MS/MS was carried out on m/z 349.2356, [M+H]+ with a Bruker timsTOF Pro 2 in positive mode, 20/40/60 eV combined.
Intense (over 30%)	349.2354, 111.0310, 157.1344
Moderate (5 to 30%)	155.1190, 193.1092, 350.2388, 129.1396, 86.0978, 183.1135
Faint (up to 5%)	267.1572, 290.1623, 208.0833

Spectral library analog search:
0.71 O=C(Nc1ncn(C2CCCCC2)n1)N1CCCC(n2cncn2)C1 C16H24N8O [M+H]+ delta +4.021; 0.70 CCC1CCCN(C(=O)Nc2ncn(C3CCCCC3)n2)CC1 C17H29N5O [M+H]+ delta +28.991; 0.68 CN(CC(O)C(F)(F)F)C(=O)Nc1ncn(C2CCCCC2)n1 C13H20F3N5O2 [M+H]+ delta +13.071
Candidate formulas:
C17H28N6O2 (+2.7 ppm), C16H32N2O6 (+6.6 ppm), C18H33FO5 (-8.3 ppm); 23 CHNOPSFCl formulas within 10 ppm
Which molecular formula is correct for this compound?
C17H28N6O2
Precursor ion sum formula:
C17H29N6O2+
Double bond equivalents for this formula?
7
Structural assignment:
CCCN1CCCN(C(=O)Nc2ncn(C3CCCCC3)n2)CC1=O
